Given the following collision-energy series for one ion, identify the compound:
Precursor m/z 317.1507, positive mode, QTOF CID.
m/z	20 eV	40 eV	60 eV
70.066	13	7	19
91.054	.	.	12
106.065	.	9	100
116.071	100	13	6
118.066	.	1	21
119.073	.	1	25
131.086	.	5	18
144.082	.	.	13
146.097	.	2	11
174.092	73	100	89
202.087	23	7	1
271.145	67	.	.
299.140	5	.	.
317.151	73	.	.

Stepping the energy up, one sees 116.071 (C5H10NO2+) lose its lead to 106.065 (C7H8N+).
adduct	[M+H]+
formula	C17H20N2O4
smiles	O=C1CCCN1c1ccc(CC(=O)N2CCCC2C(=O)O)cc1
